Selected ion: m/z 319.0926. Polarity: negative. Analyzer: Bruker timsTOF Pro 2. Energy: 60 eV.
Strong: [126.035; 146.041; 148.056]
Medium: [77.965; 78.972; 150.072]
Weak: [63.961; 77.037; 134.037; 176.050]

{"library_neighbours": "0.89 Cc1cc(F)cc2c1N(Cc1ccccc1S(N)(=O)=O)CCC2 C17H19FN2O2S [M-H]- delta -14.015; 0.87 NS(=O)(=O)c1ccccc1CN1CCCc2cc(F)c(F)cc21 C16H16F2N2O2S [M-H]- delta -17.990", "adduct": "[M-H]-", "neutral_mass": "320.0995", "candidate_formulas": "C16H17FN2O2S (+1.2 ppm), C11H23F2O4PS (-7.5 ppm), C8H14ClFN10O (-8.1 ppm); 67 CHNOPSFCl formulas within 10 ppm", "formula": "C16H17FN2O2S", "smiles": "NS(=O)(=O)c1ccccc1CN1CCCc2cc(F)ccc21"}
